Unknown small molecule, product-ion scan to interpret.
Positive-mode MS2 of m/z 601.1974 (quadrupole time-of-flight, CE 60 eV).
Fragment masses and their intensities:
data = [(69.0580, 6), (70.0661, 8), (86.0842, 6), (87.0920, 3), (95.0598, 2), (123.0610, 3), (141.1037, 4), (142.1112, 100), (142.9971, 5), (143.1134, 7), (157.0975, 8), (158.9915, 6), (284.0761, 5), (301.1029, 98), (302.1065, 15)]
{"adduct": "[2M+H]+", "formula": "C13H17FN2O3S", "smiles": "CC(C(=O)N1CCC(N)C1)S(=O)(=O)c1ccc(F)cc1", "name": "1-(3-aminopyrrolidin-1-yl)-2-(4-fluorobenzenesulfonyl)propan-1-one"}
